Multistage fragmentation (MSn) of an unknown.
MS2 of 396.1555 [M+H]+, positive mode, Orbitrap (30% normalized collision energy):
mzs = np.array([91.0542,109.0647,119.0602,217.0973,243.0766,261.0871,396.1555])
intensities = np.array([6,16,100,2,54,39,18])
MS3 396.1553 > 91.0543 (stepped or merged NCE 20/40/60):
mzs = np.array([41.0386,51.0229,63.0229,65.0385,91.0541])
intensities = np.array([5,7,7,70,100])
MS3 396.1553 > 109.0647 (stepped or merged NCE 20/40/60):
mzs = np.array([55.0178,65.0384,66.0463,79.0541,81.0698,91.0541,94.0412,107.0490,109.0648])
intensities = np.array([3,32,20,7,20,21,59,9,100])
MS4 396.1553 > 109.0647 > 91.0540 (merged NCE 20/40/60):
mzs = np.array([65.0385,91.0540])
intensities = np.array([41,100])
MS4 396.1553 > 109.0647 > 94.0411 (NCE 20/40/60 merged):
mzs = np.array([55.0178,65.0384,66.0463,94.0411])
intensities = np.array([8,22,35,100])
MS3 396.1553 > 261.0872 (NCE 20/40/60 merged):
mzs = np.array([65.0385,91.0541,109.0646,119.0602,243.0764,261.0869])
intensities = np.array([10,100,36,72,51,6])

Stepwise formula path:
C21H22N3O5+ -(C14H15N3O5)-> C7H7+
C21H22N3O5+ -(C14H13N3O4)-> C7H9O+ -(H2O)-> C7H7+
C21H22N3O5+ -(C14H13N3O4)-> C7H9O+ -(CH3)-> C6H6O+
1. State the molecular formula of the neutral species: C21H21N3O5
2. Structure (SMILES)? O(C)c1cc(=O)n(-c2ccc(C)cc2)nc1C(=O)Nc1cc(OC)cc(OC)c1
